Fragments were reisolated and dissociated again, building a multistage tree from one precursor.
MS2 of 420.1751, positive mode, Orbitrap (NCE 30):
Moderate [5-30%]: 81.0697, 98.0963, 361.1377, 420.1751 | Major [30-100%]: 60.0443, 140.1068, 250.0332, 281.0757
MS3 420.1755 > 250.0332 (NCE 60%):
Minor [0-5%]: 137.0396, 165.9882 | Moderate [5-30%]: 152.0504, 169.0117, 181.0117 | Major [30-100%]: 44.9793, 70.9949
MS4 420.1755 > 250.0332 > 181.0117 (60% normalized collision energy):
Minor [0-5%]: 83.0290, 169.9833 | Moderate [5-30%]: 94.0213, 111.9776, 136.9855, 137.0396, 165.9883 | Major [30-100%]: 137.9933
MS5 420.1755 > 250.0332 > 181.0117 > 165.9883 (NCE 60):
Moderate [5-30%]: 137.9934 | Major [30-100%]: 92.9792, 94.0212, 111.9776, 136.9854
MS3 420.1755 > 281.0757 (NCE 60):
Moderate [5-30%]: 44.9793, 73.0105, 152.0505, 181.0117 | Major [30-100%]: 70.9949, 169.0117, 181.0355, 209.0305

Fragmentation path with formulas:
C21H27FN3O3S+ -(C9H18N2O)-> C12H9FNO2S+
C21H27FN3O3S+ -(C8H13NO)-> C13H14FN2O2S+
{"adduct": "[M+H]+", "formula": "C21H26FN3O3S", "smiles": "COc1ccc(-c2nc(C)c(C(=O)N(C)C3CCC(NC(C)=O)CC3)s2)c(F)c1"}
